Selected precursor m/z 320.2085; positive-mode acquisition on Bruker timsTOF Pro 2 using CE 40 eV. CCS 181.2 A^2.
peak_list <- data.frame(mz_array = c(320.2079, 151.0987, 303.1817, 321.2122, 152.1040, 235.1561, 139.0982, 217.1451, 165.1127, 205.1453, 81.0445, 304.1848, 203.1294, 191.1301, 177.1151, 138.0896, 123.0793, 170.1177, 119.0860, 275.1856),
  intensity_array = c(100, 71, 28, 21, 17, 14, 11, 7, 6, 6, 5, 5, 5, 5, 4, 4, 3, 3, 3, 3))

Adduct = [M+H]+
Neutral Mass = 319.2008
Precursor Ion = C16H26N5O2+
Fragments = 303.1817 C16H23N4O2+, 235.1561 C12H19N4O+, 151.0987 C7H11N4+
Neutral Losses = H3N (ammonia) to 303.1817
Formula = C16H25N5O2
Rdbe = 7
Groups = amide, aniline nitrogen, piperidine, pyrimidine
Smiles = CNc1cc(N2CCC(C3OCCC3C(N)=O)CC2)nc(C)n1
